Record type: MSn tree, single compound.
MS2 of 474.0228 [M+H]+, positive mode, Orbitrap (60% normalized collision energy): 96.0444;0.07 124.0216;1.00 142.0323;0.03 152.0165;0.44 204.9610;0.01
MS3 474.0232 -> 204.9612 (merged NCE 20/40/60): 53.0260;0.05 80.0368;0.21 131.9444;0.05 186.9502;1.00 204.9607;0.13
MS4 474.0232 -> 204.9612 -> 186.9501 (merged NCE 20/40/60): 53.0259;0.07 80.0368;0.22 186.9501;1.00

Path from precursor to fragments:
C19H17BrN5O3S+ -(C14H11N3OS)-> C5H6BrN2O2+ -(H2O)-> C5H4BrN2O+
Formula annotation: C19H16BrN5O3S
Structure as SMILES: Cn1ncc(Br)c1C(=O)Oc1cccc(C=NNC(=O)CSc2ccccn2)c1
